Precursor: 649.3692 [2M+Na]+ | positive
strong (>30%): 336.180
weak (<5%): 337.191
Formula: C17H23N5O
Precursor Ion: C34H46N10NaO2+
Fragments: 336.180 C17H23N5NaO+
Instrument: Bruker timsTOF Pro 2
Collision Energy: stepped 20/40/60 eV
Ccs: 240.1
